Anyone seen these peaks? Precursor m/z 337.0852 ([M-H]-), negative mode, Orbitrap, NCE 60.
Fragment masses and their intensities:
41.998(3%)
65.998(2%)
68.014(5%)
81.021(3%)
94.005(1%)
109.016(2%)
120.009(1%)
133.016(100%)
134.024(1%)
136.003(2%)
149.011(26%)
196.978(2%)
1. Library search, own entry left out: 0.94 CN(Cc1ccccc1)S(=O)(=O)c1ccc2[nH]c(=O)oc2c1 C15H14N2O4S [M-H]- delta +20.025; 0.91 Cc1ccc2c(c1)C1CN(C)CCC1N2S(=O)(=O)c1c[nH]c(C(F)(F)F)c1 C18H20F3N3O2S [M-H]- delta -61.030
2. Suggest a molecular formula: C15H18N2O5S
3. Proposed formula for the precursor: C15H17N2O5S-
4. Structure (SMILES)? O=c1[nH]c2ccc(S(=O)(=O)N3CCOC4(CCCC4)C3)cc2o1
